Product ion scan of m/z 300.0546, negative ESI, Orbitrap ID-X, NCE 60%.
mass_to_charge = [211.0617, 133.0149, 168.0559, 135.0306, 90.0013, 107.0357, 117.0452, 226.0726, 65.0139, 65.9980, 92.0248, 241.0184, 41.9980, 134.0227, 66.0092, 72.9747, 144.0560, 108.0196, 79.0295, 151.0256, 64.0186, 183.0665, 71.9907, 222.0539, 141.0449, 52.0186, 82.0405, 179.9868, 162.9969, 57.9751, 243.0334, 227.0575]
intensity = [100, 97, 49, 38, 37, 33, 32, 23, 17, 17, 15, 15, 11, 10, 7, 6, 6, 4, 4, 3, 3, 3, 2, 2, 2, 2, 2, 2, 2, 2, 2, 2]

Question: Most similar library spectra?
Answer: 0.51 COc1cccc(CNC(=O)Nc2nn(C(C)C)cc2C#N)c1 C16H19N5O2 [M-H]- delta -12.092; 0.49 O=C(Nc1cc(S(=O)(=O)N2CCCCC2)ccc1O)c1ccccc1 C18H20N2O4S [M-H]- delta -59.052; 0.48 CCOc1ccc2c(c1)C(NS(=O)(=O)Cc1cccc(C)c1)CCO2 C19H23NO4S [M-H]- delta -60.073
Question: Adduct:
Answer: [M-H]-
Question: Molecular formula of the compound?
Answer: C13H11N5O2S
Question: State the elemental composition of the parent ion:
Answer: C13H10N5O2S-
Question: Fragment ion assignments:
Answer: 211.0617 C11H7N4O-; 135.0306 C5H3N4O-; 133.0149 C5HN4O-
Question: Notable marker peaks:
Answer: 41.9980 = cyanate
Question: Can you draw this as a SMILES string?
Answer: NC(=O)CSc1nc2[nH]ncc2c(=O)n1-c1ccccc1
